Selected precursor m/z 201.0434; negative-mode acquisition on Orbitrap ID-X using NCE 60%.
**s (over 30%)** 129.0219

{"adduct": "[M-H]-", "neutral_mass": "202.0509", "formula": "C8H11ClN2O2", "fragments": "129.0219 C5H6ClN2-", "smiles": "C(Cn1nc(C)c(Cl)c1C)C(=O)O"}
